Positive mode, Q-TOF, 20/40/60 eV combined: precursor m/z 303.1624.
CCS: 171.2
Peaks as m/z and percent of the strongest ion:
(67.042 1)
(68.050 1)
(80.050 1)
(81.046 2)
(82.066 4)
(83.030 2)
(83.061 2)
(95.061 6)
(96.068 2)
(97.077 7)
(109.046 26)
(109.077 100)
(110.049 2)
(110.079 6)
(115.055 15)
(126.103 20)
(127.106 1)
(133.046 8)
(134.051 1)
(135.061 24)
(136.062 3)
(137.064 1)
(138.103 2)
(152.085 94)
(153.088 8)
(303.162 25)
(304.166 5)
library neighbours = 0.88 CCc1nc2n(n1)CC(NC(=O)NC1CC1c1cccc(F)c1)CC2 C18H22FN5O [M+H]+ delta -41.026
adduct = [M+H]+
formula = C16H19FN4O
diagnostic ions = 109.046 = fluorobenzyl
smiles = Cn1nccc1CCNC(=O)NC1CC1c1cccc(F)c1
name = 3-[(1R,2S)-2-(3-fluorophenyl)cyclopropyl]-1-[2-(1-methyl-1H-pyrazol-5-yl)ethyl]urea
